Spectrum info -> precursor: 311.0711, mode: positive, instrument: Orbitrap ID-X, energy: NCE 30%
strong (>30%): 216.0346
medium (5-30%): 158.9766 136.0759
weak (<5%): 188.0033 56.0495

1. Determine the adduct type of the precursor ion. [M+H]+
2. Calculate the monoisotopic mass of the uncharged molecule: 310.0640
3. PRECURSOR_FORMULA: C15H17Cl2N2O+
4. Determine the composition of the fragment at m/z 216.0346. C10H12Cl2N+
5. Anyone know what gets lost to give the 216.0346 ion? C5H5NO
6. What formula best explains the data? C15H16Cl2N2O
7. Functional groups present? secondary amine; benzene ring; pyridine; aryl chloride
8. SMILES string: Clc1cccc(CNCCCOc2ccccn2)c1Cl
